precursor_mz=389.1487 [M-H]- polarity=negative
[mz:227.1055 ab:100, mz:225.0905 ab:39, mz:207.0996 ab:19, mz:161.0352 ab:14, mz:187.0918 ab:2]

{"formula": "C21H21F3N2O2", "fragments": "227.1055 C13H14F3-; 225.0905 C13H12F3-; 207.0996 C13H13F2-; 161.0352 C8H5N2O2-", "rdbe": "11", "name": "3-{1-[3-(trifluoromethyl)phenyl]cyclohexaneamido}benzamide", "smiles": "C1(C(=O)Nc2cccc(C(N)=O)c2)(c2cccc(C(F)(F)F)c2)CCCCC1", "instrument": "Bruker timsTOF Pro 2", "collision_energy": "40 eV", "ccs": "195.3"}
